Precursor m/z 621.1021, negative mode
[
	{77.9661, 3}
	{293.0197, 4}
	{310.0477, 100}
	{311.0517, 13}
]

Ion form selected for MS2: [2M-H]-
Calc. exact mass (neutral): 311.0551
Chemical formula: C10H12F3N3O3S
Present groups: amide; sulfonamide; benzene ring; trifluoromethyl
Write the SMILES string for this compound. NS(=O)(=O)NCCNC(=O)c1ccc(C(F)(F)F)cc1
Instrument: Bruker timsTOF Pro 2
Energy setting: 20 eV
Collision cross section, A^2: 224.3
